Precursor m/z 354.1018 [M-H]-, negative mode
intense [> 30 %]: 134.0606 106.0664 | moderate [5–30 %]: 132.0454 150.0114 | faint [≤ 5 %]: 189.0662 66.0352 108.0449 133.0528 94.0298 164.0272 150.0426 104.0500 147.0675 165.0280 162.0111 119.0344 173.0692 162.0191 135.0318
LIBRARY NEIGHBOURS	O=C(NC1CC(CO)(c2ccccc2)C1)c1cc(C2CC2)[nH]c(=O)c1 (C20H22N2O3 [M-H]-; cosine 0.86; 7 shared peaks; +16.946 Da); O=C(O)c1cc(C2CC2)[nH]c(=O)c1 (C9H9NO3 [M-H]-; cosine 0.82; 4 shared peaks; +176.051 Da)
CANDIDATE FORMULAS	C19H18ClN3O2 (+0.9 ppm), C15H19FN3O4P (-1.8 ppm), C9H15F6N5O3 (+3.3 ppm); 85 CHNOPSFCl formulas within 10 ppm
FORMULA	C19H18ClN3O2
SMILES	c12[nH]cc(CCNC(=O)c3cc(C4CC4)[nH]c(=O)c3)c1cccc2Cl
INSTRUMENT	Bruker timsTOF Pro 2
COLLISION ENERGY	60 eV
CCS	180.4
